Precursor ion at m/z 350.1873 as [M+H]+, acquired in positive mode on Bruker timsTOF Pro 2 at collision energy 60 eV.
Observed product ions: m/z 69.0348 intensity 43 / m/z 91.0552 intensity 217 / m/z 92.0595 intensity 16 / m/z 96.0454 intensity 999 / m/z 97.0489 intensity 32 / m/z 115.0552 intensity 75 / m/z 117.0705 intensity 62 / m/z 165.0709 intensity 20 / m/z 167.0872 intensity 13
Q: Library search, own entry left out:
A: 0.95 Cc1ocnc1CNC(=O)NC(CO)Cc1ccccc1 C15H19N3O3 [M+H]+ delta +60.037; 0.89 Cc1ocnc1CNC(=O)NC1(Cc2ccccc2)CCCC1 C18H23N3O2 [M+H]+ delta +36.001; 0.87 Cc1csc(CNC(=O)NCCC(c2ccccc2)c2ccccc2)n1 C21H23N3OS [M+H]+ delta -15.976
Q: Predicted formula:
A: C21H23N3O2
Q: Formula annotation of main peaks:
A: 117.0705 C9H9+, 115.0552 C9H7+, 96.0454 C5H6NO+, 91.0552 C7H7+
Q: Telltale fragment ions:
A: 91.0552 = benzyl/tropylium
Q: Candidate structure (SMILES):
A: Cc1ocnc1CNC(=O)NC(C)C(c1ccccc1)c1ccccc1
